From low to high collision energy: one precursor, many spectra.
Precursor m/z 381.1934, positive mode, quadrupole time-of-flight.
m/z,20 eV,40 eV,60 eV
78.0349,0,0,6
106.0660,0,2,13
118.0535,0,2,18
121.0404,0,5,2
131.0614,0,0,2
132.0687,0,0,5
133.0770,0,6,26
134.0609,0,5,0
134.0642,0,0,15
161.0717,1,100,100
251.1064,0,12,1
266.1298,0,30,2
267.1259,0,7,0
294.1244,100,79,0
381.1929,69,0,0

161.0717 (C9H9N2O+) becomes the base peak at high energy, while 294.1244 (C17H16N3O2+) holds that role at low energy.
adduct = [M+H]+
formula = C21H24N4O3
smiles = Cc1ccc(NC(=O)c2ccc(NC3CC3)nc2)cc1C(=O)N1CCOCC1
